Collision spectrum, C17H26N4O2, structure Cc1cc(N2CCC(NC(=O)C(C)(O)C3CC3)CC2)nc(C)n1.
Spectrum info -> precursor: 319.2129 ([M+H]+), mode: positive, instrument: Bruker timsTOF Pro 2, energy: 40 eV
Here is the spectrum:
[67.0546,90] [C5H7+]  [95.0493,454] [C6H7O+]  [107.0603,45] [C6H7N2+]  [109.0762,133] [C6H9N2+]  [124.0871,104] [C6H10N3+]  [135.0922,60] [C8H11N2+]  [136.0872,942] [C7H10N3+]  [150.1001,83]  [154.0975,46]  [162.1029,131] [C9H12N3+]  [178.1233,41] [C11H16NO+]  [188.1191,44] [C11H14N3+]  [190.1344,644] [C11H16N3+]  [207.1607,296] [C11H19N4+]  [217.1454,1000] [C12H17N4+]  [233.1399,298] [C12H17N4O+]  [235.1550,56] [C12H19N4O+]  [273.2079,131] [C16H25N4+]  [301.2029,387] [C17H25N4O+]  [319.2133,212] [C17H27N4O2+]
